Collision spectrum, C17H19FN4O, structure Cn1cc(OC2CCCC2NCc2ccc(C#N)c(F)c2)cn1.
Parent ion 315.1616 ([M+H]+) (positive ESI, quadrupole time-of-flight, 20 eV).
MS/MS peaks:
strong (>30%): 217.1141 315.1620
medium (5-30%): 134.0404
weak (<5%): 99.0558 151.0673 165.1029
Ion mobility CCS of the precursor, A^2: 181.1
